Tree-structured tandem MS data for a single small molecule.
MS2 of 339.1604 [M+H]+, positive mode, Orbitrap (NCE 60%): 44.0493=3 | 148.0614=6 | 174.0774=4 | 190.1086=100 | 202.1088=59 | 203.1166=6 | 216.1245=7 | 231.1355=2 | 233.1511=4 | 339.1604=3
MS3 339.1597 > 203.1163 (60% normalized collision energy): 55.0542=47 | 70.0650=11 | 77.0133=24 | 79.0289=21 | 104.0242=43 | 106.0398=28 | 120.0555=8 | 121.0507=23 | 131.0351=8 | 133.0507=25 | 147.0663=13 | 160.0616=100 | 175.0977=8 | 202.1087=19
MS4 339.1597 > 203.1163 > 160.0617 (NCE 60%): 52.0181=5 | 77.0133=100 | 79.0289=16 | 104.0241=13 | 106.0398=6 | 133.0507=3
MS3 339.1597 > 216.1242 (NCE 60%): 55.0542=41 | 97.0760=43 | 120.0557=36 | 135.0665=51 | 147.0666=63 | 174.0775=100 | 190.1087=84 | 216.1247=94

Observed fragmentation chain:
C14H23N6O2S+ -(C4H10NO2S)-> C10H13N5+ -(C3H7)-> C7H6N5+
C14H23N6O2S+ -(C3H9NO2S)-> C11H14N5+
- Molecular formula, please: C14H22N6O2S
- Which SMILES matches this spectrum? CCCS(=O)(=O)NCCn1ncc2c(N3CCCC3)ncnc21
